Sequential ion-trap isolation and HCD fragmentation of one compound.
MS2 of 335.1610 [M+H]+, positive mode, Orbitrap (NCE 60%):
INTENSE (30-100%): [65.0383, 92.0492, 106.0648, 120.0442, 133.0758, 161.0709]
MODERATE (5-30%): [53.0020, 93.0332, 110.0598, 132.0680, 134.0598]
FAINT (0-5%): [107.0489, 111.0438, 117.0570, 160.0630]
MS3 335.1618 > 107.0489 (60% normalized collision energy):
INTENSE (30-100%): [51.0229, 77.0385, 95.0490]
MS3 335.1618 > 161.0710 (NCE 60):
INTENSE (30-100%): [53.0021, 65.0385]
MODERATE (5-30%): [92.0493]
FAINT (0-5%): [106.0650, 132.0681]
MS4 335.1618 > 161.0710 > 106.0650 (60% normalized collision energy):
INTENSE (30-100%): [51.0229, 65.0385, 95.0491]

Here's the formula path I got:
C18H19N6O+ -(C9H10N4)-> C9H9N2O+ -(C2HNO)-> C7H8N+
1. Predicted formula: C18H18N6O
2. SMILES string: Cc1ncc(C(=O)Nc2ccc(Cn3cncn3)cc2)c(C2CC2)n1
